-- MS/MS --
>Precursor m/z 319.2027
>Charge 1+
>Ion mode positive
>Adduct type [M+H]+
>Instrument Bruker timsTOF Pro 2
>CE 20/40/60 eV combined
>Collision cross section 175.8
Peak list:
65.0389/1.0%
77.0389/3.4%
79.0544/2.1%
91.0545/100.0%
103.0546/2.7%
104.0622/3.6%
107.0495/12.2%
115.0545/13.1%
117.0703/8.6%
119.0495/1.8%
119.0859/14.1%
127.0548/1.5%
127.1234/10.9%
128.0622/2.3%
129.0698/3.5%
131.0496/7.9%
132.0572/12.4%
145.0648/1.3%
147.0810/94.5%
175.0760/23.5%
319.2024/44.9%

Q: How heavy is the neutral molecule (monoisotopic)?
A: 318.1943
Q: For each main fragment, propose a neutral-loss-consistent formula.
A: 175.0760 C11H11O2+; 147.0810 C10H11O+; 132.0572 C9H8O+; 127.1234 C7H15N2+; 119.0859 C9H11+; 115.0545 C9H7+; 107.0495 C7H7O+; 91.0545 C7H7+
Q: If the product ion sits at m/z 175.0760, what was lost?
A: C7H16N2O
Q: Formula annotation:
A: C18H26N2O3
Q: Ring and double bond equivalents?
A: 7
Q: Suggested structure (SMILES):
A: COc1ccccc1C1(C(=O)N2CCN(CC(C)O)CC2)CC1
